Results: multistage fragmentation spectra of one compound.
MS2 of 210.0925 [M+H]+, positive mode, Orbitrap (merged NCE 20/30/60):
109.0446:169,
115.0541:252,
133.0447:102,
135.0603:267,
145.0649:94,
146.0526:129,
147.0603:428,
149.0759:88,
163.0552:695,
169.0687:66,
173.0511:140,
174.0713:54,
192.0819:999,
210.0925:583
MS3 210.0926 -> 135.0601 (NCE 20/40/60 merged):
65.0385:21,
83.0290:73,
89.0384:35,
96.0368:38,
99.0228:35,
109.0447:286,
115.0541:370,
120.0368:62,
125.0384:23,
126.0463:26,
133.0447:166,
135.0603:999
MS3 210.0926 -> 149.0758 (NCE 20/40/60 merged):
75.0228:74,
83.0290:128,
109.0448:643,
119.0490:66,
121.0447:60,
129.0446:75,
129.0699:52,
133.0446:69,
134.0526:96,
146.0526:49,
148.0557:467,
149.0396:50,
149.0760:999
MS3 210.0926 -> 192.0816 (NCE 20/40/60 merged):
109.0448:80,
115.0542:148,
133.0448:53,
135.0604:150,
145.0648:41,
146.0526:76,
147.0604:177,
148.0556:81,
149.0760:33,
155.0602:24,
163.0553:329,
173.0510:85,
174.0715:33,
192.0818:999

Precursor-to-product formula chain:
C11H13FNO2+ -(C2H5NO2)-> C9H8F+
C11H13FNO2+ -(CH3NO2)-> C10H10F+
C11H13FNO2+ -(H2O)-> C11H11FNO+
Deduce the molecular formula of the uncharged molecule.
C11H12FNO2
Proposed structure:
O=C(O)C1CNCC1c1cccc(F)c1
